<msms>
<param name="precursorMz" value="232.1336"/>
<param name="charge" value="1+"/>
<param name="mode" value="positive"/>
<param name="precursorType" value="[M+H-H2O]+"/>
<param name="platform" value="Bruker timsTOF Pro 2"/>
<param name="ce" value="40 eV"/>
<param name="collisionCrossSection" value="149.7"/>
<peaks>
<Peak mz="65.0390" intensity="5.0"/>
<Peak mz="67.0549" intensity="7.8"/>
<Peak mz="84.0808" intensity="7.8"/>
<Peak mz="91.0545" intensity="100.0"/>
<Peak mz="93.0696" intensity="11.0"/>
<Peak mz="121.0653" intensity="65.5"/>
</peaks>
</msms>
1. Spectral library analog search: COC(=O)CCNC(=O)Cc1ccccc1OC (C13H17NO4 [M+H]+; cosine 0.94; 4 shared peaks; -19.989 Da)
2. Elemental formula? C14H19NO3
3. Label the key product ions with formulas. 121.0653 C8H9O+, 93.0696 C7H9+, 91.0545 C7H7+, 84.0808 C5H10N+, 67.0549 C5H7+
4. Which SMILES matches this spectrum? COc1ccccc1CC(=O)NC1CCC(O)C1
